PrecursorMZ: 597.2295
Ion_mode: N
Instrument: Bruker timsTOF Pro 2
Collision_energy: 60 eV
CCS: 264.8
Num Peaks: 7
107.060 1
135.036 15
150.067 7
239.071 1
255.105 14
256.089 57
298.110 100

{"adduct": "[2M-H]-", "formula": "C15H14FN5O", "groups": "aniline nitrogen, nitrile, benzene ring, pyrrolidine, pyrimidine, aryl fluoride", "smiles": "N#Cc1c(F)cccc1N1CCC(c2cc(O)nc(N)n2)C1"}
